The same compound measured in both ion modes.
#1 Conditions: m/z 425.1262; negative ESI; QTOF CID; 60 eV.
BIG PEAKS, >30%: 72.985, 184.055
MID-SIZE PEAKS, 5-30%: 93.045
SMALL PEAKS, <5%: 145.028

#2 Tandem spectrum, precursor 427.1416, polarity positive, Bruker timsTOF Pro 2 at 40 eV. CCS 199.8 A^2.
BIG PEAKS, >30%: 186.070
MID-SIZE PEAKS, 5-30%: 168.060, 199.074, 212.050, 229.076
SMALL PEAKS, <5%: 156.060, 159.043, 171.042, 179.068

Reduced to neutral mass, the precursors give 426.1335 from 425.1262 as [M-H]-, 426.1343 from 427.1416 as [M+H]+.
{"formula": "C19H21F3N4O2S", "fragments": "from the [M-H]- precursor, 184.055 C7H10N3OS-, 145.028 C7H4F3-, 93.045 C5H5N2-", "smiles": "O=C(Nc1nnc(C2CCOCC2)s1)NC1(c2cccc(C(F)(F)F)c2)CCC1"}
